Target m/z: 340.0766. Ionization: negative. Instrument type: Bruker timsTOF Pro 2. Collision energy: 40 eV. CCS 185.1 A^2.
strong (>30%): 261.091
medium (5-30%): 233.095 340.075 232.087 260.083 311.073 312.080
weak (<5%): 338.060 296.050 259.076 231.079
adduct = [M-H]-
neutral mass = 341.0834
formula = C17H15N3O3S
smiles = c12cc(Nc3ncnc4ccc(S(C)(=O)=O)cc34)ccc1COC2
